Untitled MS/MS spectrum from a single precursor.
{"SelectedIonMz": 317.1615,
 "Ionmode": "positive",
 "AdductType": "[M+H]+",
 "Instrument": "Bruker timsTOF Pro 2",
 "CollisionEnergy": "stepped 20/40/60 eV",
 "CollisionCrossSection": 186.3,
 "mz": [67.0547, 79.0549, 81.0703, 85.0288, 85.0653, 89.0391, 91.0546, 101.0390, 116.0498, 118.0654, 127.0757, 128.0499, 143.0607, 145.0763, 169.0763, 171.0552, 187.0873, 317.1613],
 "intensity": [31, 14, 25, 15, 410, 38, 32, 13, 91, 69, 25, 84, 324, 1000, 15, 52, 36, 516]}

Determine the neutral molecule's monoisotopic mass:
316.1535
Which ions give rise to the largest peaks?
143.0607 C9H7N2+; 116.0498 C8H6N+; 85.0653 C5H9O+
Neutral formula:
C16H20N4O3
Structure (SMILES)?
O=C(CC1CCCCO1)Nc1ccc(-n2cc(CO)nn2)cc1
Name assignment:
N-{4-[4-(hydroxymethyl)-1H-1,2,3-triazol-1-yl]phenyl}-2-(oxan-2-yl)acetamide
